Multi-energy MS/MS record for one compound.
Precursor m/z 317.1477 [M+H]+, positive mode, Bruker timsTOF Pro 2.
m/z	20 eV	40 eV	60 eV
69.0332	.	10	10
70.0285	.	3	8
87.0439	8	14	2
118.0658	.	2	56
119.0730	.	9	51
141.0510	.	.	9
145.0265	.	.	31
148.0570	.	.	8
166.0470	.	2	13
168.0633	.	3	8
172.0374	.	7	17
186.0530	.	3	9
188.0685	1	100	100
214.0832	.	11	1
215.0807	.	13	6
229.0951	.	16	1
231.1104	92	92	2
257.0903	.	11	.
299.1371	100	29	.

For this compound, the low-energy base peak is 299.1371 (C15H18F3N2O+) and the high-energy base peak is 188.0685 (C9H9F3N+).
What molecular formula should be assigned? C15H19F3N2O2. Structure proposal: O=C(CCCO)N1CCN(c2ccc(C(F)(F)F)cc2)CC1.
